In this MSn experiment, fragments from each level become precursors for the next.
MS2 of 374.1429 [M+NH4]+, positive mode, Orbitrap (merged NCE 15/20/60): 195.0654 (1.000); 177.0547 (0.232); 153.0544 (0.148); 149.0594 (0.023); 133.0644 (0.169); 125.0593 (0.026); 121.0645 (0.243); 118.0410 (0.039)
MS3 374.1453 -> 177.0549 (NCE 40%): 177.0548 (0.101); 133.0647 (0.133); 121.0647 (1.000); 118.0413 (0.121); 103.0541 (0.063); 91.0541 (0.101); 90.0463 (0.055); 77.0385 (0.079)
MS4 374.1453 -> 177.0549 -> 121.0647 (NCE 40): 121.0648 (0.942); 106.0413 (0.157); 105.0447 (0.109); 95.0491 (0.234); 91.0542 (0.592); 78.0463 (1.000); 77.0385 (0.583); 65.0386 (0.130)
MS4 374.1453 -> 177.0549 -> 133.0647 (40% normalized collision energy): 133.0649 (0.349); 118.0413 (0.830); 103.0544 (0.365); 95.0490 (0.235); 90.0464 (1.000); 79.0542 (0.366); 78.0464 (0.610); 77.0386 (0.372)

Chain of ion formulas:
C16H24NO9+ -(C6H15NO6)-> C10H9O3+ -(C2O2)-> C8H9O+
C16H24NO9+ -(C6H15NO6)-> C10H9O3+ -(CO2)-> C9H9O+
{"formula": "C16H20O9", "smiles": "COc1ccc(C=CC(=O)O)c(OC2OC(CO)C(O)C(O)C2O)c1", "main_family": "Asteraceae"}
